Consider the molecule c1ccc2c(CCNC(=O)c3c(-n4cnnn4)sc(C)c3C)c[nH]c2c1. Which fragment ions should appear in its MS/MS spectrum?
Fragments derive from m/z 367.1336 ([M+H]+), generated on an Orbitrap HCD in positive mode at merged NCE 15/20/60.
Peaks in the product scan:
moderate (5-30%): 117.0698; 126.0371; 143.0730; 151.0324; 154.0321; 196.0539 | intense (30-100%): 144.0808; 179.0275
